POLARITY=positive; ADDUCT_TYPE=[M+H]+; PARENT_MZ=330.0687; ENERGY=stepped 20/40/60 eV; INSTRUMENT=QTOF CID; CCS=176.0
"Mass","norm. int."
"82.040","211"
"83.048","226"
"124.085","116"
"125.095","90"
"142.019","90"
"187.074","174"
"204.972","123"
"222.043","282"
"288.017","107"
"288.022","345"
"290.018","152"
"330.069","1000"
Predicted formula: C13H16ClN3O3S
Enter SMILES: COc1ccc(S(=O)(=O)Nc2ccn(C(C)C)n2)cc1Cl
Name: 3-chloro-4-methoxy-N-[1-(propan-2-yl)-1H-pyrazol-3-yl]benzene-1-sulfonamide
